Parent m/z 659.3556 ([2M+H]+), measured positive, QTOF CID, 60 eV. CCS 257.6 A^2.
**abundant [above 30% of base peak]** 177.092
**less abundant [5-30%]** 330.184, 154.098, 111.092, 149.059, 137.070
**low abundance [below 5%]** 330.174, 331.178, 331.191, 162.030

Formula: C18H23N3O3
Fragments: 177.092 C11H13O2+, 154.098 C7H12N3O+, 149.059 C9H9O2+, 137.070 C7H9N2O+, 111.092 C6H11N2+
Smiles: Cc1nn(C)c(C)c1C(=O)NC(C)c1ccc2c(c1)OCCCO2
Name: N-[1-(3,4-dihydro-2H-1,5-benzodioxepin-7-yl)ethyl]-1,3,5-trimethyl-1H-pyrazole-4-carboxamide
